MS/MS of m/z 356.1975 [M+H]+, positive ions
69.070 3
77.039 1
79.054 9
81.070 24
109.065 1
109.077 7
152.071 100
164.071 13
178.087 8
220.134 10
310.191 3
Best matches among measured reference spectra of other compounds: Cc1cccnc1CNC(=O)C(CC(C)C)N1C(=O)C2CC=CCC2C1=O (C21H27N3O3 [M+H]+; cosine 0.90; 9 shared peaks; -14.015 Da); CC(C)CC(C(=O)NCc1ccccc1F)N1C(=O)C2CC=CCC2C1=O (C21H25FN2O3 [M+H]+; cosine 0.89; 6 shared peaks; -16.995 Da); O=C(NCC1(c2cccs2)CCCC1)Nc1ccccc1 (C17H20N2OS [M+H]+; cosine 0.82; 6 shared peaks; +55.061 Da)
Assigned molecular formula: C20H25N3O3
Elemental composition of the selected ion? C20H26N3O3+
Main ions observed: 220.134 C13H18NO2+, 164.071 C9H10NO2+, 152.071 C8H10NO2+, 81.070 C6H9+, 79.054 C6H7+
Output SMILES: Cc1cccc(NC(=O)C(CC(C)C)N2C(=O)C3CC=CCC3C2=O)n1
Identify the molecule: 2-(1,3-dioxo-2,3,3a,4,7,7a-hexahydro-1H-isoindol-2-yl)-4-methyl-N-(6-methylpyridin-2-yl)pentanamide
Which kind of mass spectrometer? Bruker timsTOF Pro 2
Energy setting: 40 eV
Collision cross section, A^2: 188.0
